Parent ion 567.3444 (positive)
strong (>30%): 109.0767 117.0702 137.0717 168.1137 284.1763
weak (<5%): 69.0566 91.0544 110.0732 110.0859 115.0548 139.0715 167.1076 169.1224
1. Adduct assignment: [2M+H]+
2. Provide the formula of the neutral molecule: C17H21N3O
3. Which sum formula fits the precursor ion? C34H43N6O2+
4. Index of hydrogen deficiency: 9
5. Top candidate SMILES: Cc1n[nH]c(C)c1CC(=O)N(C)C1CCc2ccccc21
6. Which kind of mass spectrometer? Bruker timsTOF Pro 2
7. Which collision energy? 60 eV
8. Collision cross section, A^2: 253.3
